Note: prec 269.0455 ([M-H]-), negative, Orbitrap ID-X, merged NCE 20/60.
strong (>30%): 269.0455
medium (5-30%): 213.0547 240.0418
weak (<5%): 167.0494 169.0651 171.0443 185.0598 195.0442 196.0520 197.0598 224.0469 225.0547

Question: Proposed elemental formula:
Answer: C15H10O5
Question: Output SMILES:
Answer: O=c1c(-c2ccc(O)cc2)coc2cc(O)c(O)cc12
Question: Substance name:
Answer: 6,7,4'-Trihydroxyisoflavone
